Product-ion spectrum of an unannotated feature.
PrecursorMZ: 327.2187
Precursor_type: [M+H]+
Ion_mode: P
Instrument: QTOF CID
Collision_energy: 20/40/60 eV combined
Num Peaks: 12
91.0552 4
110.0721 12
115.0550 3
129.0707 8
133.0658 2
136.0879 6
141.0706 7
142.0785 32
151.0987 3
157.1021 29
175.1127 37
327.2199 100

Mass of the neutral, [M+H]+ basis: 327.2187 - 1.0073 = 326.2114 Da
Searched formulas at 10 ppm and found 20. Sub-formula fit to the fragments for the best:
C16H27FN4O2 -1.2 ppm, 64%
C19H26N4O +2.3 ppm, 97%
C9H24F2N10O +3.6 ppm, 57%
C12H23FN10 +7.1 ppm, 65%
m/z 175.1127 cannot arise from C12H23FN10, but from C19H26N4O it is readily C12H15O+.
Chosen: C19H26N4O. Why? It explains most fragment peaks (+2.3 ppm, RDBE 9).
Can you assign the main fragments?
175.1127 C12H15O+, loss of C7H12N4
157.1021 C12H13+, loss of C7H14N4O
142.0785 C11H10+, loss of C8H17N4O
129.0707 C10H9+, loss of C9H18N4O
110.0721 C5H8N3+, loss of C14H19NO
Fragment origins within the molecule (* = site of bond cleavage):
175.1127 *C(=O)c1ccccc1CC(C)(C)C
110.0721 *c1nnc2n1CCC2
Match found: C19H26N4O / CC(NC(=O)c1ccccc1CC(C)(C)C)c1nnc2n1CCC2
Be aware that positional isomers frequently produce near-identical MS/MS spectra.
